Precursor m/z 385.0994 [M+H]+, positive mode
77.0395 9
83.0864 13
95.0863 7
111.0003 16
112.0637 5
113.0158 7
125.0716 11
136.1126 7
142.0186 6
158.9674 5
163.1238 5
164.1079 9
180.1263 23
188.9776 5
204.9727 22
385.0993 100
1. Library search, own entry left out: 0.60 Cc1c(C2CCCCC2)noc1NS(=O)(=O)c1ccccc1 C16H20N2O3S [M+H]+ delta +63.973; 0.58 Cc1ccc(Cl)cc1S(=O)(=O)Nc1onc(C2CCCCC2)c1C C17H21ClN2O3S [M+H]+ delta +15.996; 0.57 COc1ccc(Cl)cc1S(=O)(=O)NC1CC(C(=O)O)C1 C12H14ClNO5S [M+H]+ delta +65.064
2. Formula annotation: C17H21ClN2O4S
3. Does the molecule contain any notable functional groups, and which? methoxy, sulfonamide, benzene ring, aryl chloride
4. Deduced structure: COc1ccc(Cl)cc1S(=O)(=O)Nc1onc(C2CCCCC2)c1C
5. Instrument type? Bruker timsTOF Pro 2
6. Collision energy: 20/40/60 eV combined
7. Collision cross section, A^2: 193.1
